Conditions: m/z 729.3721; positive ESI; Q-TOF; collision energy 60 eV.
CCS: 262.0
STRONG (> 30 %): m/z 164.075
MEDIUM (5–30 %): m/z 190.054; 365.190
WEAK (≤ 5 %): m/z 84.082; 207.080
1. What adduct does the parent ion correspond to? [2M+H]+
2. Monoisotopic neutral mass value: 364.1821
3. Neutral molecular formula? C19H28N2O3S
4. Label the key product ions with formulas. 190.054 C7H12NO3S+, 164.075 C6H14NO2S+
5. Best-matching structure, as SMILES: CS(=O)(=O)CC1CCN(C(=O)NC2CCC(Cc3ccccc3)C2)C1
6. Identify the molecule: N-(3-benzylcyclopentyl)-3-(methanesulfonylmethyl)pyrrolidine-1-carboxamide
